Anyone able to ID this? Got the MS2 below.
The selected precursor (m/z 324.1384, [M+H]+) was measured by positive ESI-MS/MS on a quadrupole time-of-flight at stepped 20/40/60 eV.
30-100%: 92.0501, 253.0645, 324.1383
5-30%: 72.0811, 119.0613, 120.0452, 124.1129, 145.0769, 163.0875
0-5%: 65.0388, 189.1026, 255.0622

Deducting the [M+H]+ adduct from the precursor gives 324.1384 - 1.0073 = 323.1311 Da.
Tolerance 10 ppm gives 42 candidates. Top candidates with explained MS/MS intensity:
C15H19ClFN5 -0.6 ppm, 98%
C15H21N3O3S +2.4 ppm, 98%
C16H14FN7 +5.1 ppm, 98%
C16H22NO4P +7.7 ppm, 98%
C15H18FN3O4 +9.3 ppm, 98%
Product-ion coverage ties C15H21N3O3S with C16H14FN7; formula assigned as C15H21N3O3S (+2.4 ppm, RDBE 7).
Here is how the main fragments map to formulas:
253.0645 C11H13N2O3S+, loss of pyrrolidine (C4H9N)
163.0875 C9H11N2O+, loss of C6H11NO2S
120.0452 C7H6NO+, loss of C8H16N2O2S
119.0613 C7H7N2+, loss of C8H15NO3S
92.0501 C6H6N+, loss of C9H16N2O3S
Fragmentation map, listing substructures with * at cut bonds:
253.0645 *C1CS(=O)(=O)CC1NC(=O)c1cccc(C)n1
163.0875 *CC(*)NC(=O)c1cccc(C)n1
120.0452 *C(=O)c1cccc(C)n1
92.0501 *c1cccc(C)n1
Final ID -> Cc1cccc(C(=O)NC2CS(=O)(=O)CC2N2CCCC2)n1 | C15H21N3O3S
